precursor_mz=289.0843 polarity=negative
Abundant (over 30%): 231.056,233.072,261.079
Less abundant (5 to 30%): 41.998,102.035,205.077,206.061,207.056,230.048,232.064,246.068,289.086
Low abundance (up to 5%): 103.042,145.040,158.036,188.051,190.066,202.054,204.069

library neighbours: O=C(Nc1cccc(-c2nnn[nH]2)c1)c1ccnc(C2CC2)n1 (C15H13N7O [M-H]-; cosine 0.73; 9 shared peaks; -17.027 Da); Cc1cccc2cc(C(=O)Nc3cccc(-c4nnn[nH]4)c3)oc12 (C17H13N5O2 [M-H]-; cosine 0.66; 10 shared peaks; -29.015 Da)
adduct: [M-H]-
candidate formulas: C15H10N6O (-0.1 ppm), C10H21F2O3PS (-0.5 ppm), C14H23ClS2 (-4.8 ppm); 24 CHNOPSFCl formulas within 5 ppm
formula: C15H10N6O
smiles: c1cc(NC(=O)c2cccc(C#N)c2)cc(-c2nn[nH]n2)c1
instrument: Orbitrap ID-X, MSn scans merged into one pseudo-MS2
collision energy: stepped or merged NCE 20/30/40/60
